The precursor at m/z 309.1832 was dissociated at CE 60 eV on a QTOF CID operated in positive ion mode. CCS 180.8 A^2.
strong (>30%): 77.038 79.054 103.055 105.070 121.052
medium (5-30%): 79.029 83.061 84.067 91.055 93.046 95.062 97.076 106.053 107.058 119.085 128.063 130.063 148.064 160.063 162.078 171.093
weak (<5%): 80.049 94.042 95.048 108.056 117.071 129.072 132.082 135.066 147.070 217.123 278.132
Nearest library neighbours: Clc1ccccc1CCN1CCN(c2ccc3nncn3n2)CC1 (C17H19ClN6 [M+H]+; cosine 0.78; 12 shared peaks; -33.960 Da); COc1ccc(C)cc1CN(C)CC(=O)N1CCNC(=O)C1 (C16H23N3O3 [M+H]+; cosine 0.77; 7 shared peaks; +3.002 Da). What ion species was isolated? [M+H]+. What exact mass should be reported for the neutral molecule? 308.1749. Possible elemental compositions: C17H20N6 (+3.2 ppm), C11H22F2N6O2 (-4.2 ppm), C14H24N6S (-7.8 ppm); 23 CHNOPSFCl formulas within 10 ppm. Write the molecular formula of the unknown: C17H20N6. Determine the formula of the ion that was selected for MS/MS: C17H21N6+. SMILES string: c1ccc(CCN2CCN(c3ccc4nncn4n3)CC2)cc1.
